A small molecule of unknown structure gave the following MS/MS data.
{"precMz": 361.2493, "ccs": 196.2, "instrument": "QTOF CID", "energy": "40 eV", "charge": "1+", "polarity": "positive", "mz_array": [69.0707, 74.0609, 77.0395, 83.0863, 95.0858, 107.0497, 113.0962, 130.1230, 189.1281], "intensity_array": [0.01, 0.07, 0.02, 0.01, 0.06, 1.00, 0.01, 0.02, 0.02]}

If [M+H]+ is correct, the neutral compound is 361.2493 - 1.0073 = 360.2420 Da.
Taking C21H32N2O3 from the 21 candidates at 10 ppm (+2.0 ppm error, RDBE 7).
Peak-by-peak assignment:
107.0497 C7H7O+, loss of C14H26N2O2; hydroxybenzyl
95.0858 C7H11+, loss of C14H22N2O3
74.0609 C3H8NO+, loss of C18H25NO2
Annotated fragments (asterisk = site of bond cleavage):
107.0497 *Cc1ccc(O*)cc1
Output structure C1(NC(=O)NCc2ccc(OC3CCCCC3)cc2)CCOC(C)(C)C1, formula C21H32N2O3.
